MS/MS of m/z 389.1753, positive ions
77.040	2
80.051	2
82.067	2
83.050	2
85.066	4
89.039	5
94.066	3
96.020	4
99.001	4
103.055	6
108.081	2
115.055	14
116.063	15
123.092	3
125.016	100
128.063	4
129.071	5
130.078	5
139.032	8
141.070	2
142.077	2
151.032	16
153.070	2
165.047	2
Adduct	[M+H]+
Neutral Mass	388.1666
Formula	C20H25ClN4O2
Fragments	151.032 C9H8Cl+; 139.032 C8H8Cl+; 125.016 C7H6Cl+; 116.063 C9H8+; 115.055 C9H7+
Smiles	CC1(Cc2ccccc2Cl)CCCN1C(=O)c1cn(C2CCOCC2)nn1
Instrument	Bruker timsTOF Pro 2
Collision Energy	60 eV
Ccs	192.4
